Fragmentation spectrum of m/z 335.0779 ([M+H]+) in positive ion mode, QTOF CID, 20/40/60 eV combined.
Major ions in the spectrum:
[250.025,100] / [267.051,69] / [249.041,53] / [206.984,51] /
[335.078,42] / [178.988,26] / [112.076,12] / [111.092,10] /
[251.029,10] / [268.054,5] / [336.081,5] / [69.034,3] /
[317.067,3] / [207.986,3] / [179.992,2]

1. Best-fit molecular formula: C14H14ClF3N2O2
2. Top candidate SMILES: Clc1cc(C(=O)NCCNC(=O)C2CC2)cc(C(F)(F)F)c1
